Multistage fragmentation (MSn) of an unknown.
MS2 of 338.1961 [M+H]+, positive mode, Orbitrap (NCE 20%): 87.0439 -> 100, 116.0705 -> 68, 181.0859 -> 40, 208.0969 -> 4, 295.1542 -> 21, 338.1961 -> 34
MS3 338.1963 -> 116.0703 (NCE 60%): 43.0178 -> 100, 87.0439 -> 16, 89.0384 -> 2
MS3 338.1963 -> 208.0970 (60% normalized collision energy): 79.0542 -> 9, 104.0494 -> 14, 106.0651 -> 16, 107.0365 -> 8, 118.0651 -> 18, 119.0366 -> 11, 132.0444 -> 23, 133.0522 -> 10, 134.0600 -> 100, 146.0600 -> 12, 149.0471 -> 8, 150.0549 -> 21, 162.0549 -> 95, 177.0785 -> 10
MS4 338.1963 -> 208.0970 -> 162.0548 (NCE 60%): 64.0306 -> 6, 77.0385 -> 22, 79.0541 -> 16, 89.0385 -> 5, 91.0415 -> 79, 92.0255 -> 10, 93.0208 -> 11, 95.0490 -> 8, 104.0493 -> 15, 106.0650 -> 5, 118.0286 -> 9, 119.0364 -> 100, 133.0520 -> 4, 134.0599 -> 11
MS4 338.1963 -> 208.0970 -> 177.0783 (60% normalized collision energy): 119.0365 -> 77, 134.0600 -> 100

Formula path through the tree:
C18H28NO5+ -(C13H18O3)-> C5H10NO2+
C18H28NO5+ -(C7H14O2)-> C11H14NO3+ -(C2H6O)-> C9H8NO2+
C18H28NO5+ -(C7H14O2)-> C11H14NO3+ -(CH3O)-> C10H11NO2+
Q: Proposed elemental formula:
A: C18H27NO5
Q: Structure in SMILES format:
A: COc1cc(C2NCCC3(OCCO3)C2(C)C)cc(OC)c1OC
